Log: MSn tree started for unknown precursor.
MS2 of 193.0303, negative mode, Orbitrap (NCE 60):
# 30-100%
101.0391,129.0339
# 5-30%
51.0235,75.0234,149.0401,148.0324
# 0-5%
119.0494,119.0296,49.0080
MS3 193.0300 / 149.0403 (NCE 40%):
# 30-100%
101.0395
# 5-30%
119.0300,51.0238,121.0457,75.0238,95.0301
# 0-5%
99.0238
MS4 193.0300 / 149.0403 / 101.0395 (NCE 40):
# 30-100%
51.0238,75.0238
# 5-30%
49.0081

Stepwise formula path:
C10H6FO3-, minus CO2 gives C9H6FO-, minus CHFO gives C8H5-
{"adduct": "[M-H]-", "formula": "C10H7FO3", "smiles": "O=C(O)Cc1coc2cc(F)ccc12"}
